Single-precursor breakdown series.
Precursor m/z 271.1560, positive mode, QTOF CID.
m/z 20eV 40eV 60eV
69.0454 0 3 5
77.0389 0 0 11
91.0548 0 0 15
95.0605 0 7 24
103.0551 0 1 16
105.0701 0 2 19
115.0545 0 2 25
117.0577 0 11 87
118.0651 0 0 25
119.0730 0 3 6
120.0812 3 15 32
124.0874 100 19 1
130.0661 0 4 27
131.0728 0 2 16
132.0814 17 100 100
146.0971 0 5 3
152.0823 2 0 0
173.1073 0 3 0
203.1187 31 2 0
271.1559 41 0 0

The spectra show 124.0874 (C6H10N3+) as the strongest signal at low energy, with 132.0814 (C9H10N+) taking its place at high energy.
1. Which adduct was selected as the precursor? [M+H]+
2. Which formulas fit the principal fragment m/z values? 203.1187 C12H15N2O+; 132.0814 C9H10N+; 131.0728 C9H9N+; 130.0661 C9H8N+; 124.0874 C6H10N3+; 120.0812 C8H10N+; 118.0651 C8H8N+; 117.0577 C8H7N+
3. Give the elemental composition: C15H18N4O
4. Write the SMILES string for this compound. O=C(CNCCn1cccn1)N1CCc2ccccc21
